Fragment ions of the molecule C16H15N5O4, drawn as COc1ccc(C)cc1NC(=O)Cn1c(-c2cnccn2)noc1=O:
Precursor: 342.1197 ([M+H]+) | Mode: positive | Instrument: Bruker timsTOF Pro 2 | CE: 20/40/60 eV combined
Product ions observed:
>30% at m/z 177.042 [C7H5N4O2+] / 79.029 [C4H3N2+] / 137.084 / 106.040 / 205.037 [C8H5N4O3+] / 122.060 [C7H8NO+].
5-30% at m/z 133.052 [C6H5N4+] / 324.109 [C16H14N5O3+].
